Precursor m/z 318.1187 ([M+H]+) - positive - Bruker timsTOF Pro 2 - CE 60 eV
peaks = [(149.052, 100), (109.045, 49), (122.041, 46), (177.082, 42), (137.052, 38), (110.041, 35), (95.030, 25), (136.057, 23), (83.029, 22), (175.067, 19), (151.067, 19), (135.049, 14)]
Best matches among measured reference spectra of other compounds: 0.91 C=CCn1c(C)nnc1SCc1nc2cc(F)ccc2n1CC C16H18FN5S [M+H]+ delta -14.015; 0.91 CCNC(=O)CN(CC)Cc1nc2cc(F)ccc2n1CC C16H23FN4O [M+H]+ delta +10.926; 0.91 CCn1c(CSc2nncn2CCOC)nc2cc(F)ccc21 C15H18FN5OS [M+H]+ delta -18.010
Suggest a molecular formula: C15H16FN5S
Note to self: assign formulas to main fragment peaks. 177.082 C10H10FN2+; 149.052 C8H6FN2+; 109.045 C7H6F+
Proposed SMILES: CCn1c(CSc2nncn2C2CC2)nc2cc(F)ccc21
